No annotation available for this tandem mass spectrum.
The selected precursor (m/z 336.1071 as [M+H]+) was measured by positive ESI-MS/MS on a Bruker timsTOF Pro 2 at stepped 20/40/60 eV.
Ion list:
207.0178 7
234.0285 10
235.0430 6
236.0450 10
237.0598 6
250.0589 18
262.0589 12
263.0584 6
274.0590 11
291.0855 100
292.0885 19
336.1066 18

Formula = C15H12F3N5O
Rdbe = 11
Smiles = N#Cc1cnc2c(F)c(F)c(F)cc2c1N1CCNC(C(N)=O)C1
Name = 4-(3-cyano-6,7,8-trifluoroquinolin-4-yl)piperazine-2-carboxamide
